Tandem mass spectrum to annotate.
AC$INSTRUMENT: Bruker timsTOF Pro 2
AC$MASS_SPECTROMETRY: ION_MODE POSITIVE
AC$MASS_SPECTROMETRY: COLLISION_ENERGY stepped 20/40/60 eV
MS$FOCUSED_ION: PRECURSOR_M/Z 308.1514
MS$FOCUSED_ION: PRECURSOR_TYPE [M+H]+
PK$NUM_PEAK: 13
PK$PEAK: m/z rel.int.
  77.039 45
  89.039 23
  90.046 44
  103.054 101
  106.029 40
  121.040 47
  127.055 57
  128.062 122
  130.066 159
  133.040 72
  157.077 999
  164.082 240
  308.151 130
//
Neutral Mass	307.1433
Precursor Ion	C17H18N5O+
Diagnostic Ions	77.039 = phenyl
Formula	C17H17N5O
Smiles	CNC(=O)c1cccnc1NCc1ccc(-n2cccn2)cc1
